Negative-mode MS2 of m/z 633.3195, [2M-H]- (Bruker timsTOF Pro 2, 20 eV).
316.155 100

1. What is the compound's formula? C18H23NO4
2. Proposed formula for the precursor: C36H45N2O8-
